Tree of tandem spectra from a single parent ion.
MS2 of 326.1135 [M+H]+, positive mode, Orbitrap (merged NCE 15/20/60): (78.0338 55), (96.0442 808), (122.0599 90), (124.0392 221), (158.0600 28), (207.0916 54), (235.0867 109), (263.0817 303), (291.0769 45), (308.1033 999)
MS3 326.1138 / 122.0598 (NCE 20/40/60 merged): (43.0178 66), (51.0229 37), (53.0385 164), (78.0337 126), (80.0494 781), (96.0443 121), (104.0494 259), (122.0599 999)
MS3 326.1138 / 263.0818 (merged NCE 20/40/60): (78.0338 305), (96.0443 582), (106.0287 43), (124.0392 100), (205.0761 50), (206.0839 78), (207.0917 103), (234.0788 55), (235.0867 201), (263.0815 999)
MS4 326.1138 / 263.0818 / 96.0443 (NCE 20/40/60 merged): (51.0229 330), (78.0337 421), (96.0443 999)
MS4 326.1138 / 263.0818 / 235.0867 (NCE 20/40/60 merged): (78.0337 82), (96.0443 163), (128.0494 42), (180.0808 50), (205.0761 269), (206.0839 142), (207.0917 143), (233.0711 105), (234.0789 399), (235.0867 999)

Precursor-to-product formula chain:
C17H16N3O4+, minus C10H8N2O3 gives C7H8NO+
C17H16N3O4+, minus CH5NO2 gives C16H11N2O2+, minus CO gives C15H11N2O+
FORMULA	C17H15N3O4
SMILES	NC(=O)CN1C(=O)C(O)(CC(=O)c2ccccn2)c2ccccc21
NAME	2-{3-hydroxy-2-oxo-3-[2-oxo-2-(pyridin-2-yl)ethyl]-2,3-dihydro-1H-indol-1-yl}acetamide
